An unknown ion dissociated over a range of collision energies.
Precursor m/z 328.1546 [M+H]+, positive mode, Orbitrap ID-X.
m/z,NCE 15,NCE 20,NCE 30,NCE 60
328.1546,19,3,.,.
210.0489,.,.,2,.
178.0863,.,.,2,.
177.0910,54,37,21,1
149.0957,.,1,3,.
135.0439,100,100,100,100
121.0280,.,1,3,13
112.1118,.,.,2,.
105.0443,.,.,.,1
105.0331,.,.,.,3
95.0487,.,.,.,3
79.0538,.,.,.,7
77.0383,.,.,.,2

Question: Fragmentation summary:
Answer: 177.0910 C11H13O2+; 135.0439 C8H7O2+; 121.0280 C7H5O2+
Question: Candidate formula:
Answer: C19H21NO4
Question: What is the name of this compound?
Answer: N-(1,3-benzodioxol-5-ylmethyl)-4-butoxybenzamide
Question: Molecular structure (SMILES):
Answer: CCCCOc1ccc(C(=O)NCc2ccc3c(c2)OCO3)cc1
